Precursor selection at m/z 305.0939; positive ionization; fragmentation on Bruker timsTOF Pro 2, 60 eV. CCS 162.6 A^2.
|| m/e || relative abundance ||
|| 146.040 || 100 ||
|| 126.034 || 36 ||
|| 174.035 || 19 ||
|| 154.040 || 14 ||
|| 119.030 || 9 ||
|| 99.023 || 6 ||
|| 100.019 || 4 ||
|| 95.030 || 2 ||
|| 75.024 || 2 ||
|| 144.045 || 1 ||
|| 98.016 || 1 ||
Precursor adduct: [M+H]+
Which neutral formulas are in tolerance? C16H9FN6 (-2.1 ppm), C15H13FN2O4 (+2.3 ppm), C9H22FN2O2PS2 (+7.2 ppm); 61 CHNOPSFCl formulas within 10 ppm
Formula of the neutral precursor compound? C15H13FN2O4
Note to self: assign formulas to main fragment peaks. 174.035 C10H5FNO+; 146.040 C9H5FN+; 126.034 C9H4N+
Anyone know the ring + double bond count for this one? 10
Structural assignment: c1(F)cc(C(=O)N2CCOCC2C(=O)O)c2ncccc2c1
